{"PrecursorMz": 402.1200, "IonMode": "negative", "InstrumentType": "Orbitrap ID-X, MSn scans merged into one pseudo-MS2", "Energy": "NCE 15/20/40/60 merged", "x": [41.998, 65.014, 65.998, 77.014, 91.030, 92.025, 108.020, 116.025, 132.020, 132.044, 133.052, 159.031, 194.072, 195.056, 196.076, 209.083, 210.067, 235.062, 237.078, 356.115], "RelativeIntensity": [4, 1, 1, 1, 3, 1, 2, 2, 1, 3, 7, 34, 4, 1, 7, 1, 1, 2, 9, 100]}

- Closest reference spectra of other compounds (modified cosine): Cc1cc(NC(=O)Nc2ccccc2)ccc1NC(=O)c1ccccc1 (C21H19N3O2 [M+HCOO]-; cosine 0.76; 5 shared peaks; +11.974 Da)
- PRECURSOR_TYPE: [M+HCOO]-
- What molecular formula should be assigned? C20H15N5O2
- MS2 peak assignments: 356.115 C20H14N5O2-, 237.078 C13H9N4O-, 196.076 C13H10NO-, 159.031 C7H3N4O-, 133.052 C6H5N4-
- Elucidated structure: O=C(Nc1ccccc1)c1cccc(C(=O)Nc2ccc3nncn3c2)c1
